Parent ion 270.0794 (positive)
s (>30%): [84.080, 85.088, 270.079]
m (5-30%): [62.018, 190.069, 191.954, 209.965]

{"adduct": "[M+H]+", "candidate_formulas": "C12H15NO4S (-0.2 ppm), C10H9F2N5O2 (-1.1 ppm), C13H8FN5O (+3.1 ppm), C9H16FNO5S (-4.5 ppm), C13H16FNS2 (+4.8 ppm); 11 CHNOPSFCl formulas within 5 ppm", "formula": "C12H15NO4S", "smiles": "C1CCN(S(=O)(=O)c2cccc(C(=O)O)c2)CC1", "instrument": "Orbitrap ID-X", "collision_energy": "NCE 20%"}
